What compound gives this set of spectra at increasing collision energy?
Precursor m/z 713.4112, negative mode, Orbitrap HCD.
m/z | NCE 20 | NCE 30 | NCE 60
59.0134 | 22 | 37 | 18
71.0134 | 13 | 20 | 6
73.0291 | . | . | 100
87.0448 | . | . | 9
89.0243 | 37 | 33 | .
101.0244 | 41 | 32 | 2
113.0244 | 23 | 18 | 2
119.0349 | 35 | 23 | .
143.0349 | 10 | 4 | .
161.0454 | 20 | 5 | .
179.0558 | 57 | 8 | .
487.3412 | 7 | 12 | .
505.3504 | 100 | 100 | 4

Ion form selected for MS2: [M+HCOO]-. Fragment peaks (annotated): 487.3412 C30H47O5-; 179.0558 C6H11O6-; 161.0454 C6H9O5-; 119.0349 C4H7O4-; 113.0244 C5H5O3-; 101.0244 C4H5O3-; 89.0243 C3H5O3-; 73.0291 C3H5O2-. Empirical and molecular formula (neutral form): C36H60O11. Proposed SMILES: CC(CCC(O)C(C)(C)O)C1CCC2(C)C3CCC4C(C)(C(=O)OC5OC(CO)C(O)C(O)C5O)C(O)CC(O)C45CC35CCC12C.
